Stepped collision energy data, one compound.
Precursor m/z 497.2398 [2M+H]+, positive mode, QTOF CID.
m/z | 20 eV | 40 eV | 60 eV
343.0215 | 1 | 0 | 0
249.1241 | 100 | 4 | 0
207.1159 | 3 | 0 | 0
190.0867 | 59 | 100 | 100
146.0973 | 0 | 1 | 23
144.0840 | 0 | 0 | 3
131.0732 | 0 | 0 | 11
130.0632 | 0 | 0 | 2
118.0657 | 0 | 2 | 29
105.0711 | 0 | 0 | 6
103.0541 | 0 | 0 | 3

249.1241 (C13H17N2O3+) dominates at low energy and 190.0867 (C11H12NO2+) at high energy.
1. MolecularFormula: C13H16N2O3
2. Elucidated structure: c1cc(C(C)NC(C)=O)cc(N2CCOC2=O)c1
